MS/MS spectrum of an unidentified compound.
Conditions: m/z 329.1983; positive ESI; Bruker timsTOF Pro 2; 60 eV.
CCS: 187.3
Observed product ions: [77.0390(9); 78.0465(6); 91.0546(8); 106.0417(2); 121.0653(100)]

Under [M+H]+, neutral M equals 329.1983 - 1.0073 = 328.1910 Da.
Taking C18H24N4O2 from the 27 candidates at 10 ppm (+3.3 ppm error, RDBE 9).
How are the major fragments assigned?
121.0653 C8H9O+, loss of C10H16N4O; methoxybenzyl
91.0546 C7H7+, loss of C11H18N4O2; benzyl/tropylium
78.0465 C6H6+, loss of C12H19N4O2
77.0390 C6H5+, loss of C12H20N4O2; phenyl
Compound: [(1-{1-[(4-methoxyphenyl)methyl]-1H-pyrazole-4-carbonyl}pyrrolidin-3-yl)methyl](methyl)amine. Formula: C18H24N4O2. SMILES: C1C(CNC)CCN1C(=O)c1cnn(Cc2ccc(OC)cc2)c1.
